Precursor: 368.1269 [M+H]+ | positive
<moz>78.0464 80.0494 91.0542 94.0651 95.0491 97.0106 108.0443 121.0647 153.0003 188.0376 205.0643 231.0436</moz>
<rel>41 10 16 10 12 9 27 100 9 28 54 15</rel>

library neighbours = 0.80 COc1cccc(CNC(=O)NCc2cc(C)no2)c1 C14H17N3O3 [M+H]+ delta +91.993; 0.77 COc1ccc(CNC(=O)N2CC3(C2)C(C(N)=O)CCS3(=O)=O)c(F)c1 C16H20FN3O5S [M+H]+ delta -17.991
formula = C16H21N3O5S
fragments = 205.0643 C7H13N2O3S+, 188.0376 C7H10NO3S+, 121.0647 C8H9O+, 108.0443 C6H6NO+, 78.0464 C6H6+
smiles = N1(C(=O)NCc2ccc(OC)cc2)CC2(C1)C(C(N)=O)CCS2(=O)=O
instrument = Orbitrap ID-X, MSn scans merged into one pseudo-MS2
collision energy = stepped or merged NCE 15/20/40/60
